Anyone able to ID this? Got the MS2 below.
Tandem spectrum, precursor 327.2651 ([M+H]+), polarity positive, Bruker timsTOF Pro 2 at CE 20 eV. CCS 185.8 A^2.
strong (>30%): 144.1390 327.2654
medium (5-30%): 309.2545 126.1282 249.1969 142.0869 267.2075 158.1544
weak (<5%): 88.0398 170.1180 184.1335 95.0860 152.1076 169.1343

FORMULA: C18H34N2O3
SMILES: CC(C)OC1CCC(NC(=O)N(C)CC2CCCCC2O)CC1
